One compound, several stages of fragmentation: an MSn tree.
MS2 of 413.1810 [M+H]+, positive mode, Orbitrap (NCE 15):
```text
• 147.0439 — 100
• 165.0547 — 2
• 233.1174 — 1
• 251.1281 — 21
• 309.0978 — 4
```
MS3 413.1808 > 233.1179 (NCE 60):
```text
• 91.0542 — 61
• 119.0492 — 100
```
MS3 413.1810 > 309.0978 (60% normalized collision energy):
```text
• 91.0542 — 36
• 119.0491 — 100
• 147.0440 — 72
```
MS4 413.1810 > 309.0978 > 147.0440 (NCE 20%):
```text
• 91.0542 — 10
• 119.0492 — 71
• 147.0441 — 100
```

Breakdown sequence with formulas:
C20H29O9+ -(C6H12O6)-> C14H17O3+
FORMULA	C20H28O9
NP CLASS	Shikimates and Phenylpropanoids > Phenylpropanoids (C6-C3) > Cinnamic acids and derivatives
SMILES	OC1C(OC(C)CC(C)OC(=O)C=Cc2ccc(O)cc2)OC(CO)C(O)C1O
